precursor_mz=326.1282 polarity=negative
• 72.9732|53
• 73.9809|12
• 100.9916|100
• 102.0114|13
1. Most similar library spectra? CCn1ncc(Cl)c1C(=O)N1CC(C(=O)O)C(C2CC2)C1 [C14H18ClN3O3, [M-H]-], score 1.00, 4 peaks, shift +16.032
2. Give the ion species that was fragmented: [M-H]-
3. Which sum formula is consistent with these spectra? C15H22ClN3O3
4. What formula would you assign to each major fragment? 100.9916 C3H2ClN2-
5. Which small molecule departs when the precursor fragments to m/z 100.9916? C12H19NO3
6. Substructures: carboxylic acid; amide; piperidine; pyrazole; aryl chloride
7. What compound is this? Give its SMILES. CCn1ncc(Cl)c1C(=O)N1CCCC(C(C)(C)C(=O)O)C1
8. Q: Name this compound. 2-[1-(4-chloro-1-ethyl-1H-pyrazole-5-carbonyl)piperidin-3-yl]-2-methylpropanoic acid
9. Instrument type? Bruker timsTOF Pro 2
10. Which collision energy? 60 eV
11. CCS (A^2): 176.4
